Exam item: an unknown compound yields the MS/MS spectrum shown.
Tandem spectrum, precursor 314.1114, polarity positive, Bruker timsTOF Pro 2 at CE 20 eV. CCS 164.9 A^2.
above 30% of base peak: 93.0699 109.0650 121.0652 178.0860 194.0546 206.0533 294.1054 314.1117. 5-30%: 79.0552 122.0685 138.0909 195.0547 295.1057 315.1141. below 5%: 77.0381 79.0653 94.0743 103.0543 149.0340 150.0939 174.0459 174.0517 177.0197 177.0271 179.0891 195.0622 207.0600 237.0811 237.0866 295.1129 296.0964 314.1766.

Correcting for [M+H-H2O]+, the parent compound comes out at 314.1114 + 17.0033 = 331.1147 Da.
Mass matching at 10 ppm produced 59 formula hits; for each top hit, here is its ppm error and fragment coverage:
C15H20F2NO3P -0.6 ppm, 91%
C14H16F3N3O3 +0.9 ppm, 92%
C9H17ClF3N7O +3.5 ppm, 91%
C8H17F3N7O2P +4.1 ppm, 93%
C9H19F2N5O4S +6.4 ppm, 94%
Parsimony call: C14H16F3N3O3 (+0.9 ppm, RDBE 7) beats C9H19F2N5O4S, which covers the fragments equally but needs more heteroatom kinds.
Peak-by-peak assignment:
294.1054 C14H14F2N3O2+, loss of hydrogen fluoride (FH)
206.0533 C7H7F3N3O+, loss of C7H8O
194.0546 C6H7F3N3O+, loss of C8H8O
178.0860 C10H12NO2+, loss of C4H3F3N2
121.0652 C8H9O+, loss of C6H6F3N3O
109.0650 C7H9O+, loss of C7H6F3N3O
93.0699 C7H9+, loss of C7H6F3N3O2
The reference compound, O=C(O)C1CC12CCN(C(=O)Cn1ccc(C(F)(F)F)n1)CC2, has the formula C14H16F3N3O3.
